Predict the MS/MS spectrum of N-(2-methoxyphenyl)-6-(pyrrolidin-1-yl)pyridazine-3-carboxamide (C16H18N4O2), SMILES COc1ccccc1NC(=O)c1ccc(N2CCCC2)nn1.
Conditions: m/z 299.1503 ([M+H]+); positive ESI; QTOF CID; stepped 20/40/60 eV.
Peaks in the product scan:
```text
120.0560:8
120.0812:7
135.0320:9
176.0822:20
239.1297:6
256.1319:6
299.1510:100
```
